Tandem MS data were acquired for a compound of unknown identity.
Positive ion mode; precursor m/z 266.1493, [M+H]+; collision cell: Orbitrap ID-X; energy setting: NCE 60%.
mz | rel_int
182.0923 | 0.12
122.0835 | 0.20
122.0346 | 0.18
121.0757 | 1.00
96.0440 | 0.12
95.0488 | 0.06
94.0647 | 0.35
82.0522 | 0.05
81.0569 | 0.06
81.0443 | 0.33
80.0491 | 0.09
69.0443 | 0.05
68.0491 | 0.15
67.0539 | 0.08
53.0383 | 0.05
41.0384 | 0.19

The [M+H]+ assignment implies a neutral mass of 266.1493 - 1.0073 = 265.1420 Da.
Searched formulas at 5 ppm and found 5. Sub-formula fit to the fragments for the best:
C8H20ClN7O +0.9 ppm, 25%
C11H21F2N3S -1.5 ppm, 52%
C7H20N7O2P +1.6 ppm, 62%
C13H19N3O3 -2.3 ppm, 96%
The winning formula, C13H19N3O3, shows a -2.3 ppm deviation and RDBE 6.
Key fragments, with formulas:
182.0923 C8H12N3O2+, loss of C5H8O
122.0835 C7H10N2+, loss of C6H10NO3
122.0346 C5H4N3O+, loss of C8H16O2
121.0757 C7H9N2+, loss of C6H11NO3
96.0440 C5H6NO+, loss of C8H14N2O2
94.0647 C6H8N+, loss of C7H12N2O3
81.0443 C4H5N2+, loss of C9H15NO3
68.0491 C4H6N+, loss of C9H14N2O3
41.0384 C3H5+, loss of C10H15N3O3
Structural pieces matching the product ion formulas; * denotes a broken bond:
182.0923 *ONC(=O)C1CCCn2nccc21
122.0835 *C1CCCn2nccc21
121.0757 *C1CCCn2nccc21
81.0443 *Cn1nccc1*
Identified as C1CC(C(=O)NOC2CCCCO2)c2ccnn2C1 (molecular formula C13H19N3O3).
